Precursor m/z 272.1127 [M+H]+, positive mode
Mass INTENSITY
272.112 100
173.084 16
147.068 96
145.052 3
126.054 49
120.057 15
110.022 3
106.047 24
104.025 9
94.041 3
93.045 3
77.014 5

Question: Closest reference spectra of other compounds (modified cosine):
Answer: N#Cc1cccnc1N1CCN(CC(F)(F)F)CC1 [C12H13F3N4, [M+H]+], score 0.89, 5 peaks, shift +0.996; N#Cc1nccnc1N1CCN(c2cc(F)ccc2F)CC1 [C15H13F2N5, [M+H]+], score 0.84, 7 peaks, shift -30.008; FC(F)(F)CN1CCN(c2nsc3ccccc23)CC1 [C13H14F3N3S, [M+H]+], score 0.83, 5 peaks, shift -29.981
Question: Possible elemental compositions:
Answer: C11H12F3N5 (+3.5 ppm), C13H21NOS2 (-3.8 ppm), C13H13N5O2 (-5.5 ppm); 20 CHNOPSFCl formulas within 10 ppm
Question: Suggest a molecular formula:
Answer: C11H12F3N5
Question: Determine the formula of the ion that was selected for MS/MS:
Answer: C11H13F3N5+
Question: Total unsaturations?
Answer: 7
Question: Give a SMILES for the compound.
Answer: N#Cc1cnc(N2CCN(CC(F)(F)F)CC2)cn1
Question: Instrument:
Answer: Bruker timsTOF Pro 2
Question: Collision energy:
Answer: 20/40/60 eV combined
Question: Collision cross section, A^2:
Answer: 162.2
